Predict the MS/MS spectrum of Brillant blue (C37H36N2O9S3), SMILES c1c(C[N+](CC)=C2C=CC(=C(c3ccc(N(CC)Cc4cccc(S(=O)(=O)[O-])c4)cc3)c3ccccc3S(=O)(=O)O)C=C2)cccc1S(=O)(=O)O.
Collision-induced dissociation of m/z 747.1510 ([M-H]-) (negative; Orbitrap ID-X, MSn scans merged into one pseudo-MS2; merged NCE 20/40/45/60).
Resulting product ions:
major [> 30 %] | 170.0041 [C7H6O3S-]
moderate [5–30 %] | 747.1479 [C37H35N2O9S3-], 561.1131, 497.1875, 481.1566, 260.0501, 79.9572 [O3S-]
minor [≤ 5 %] | 587.2346 [C37H35N2O3S-], 577.1444, 405.1260, 391.1106, 201.9937, 171.0119 [C7H7O3S-], 106.0423
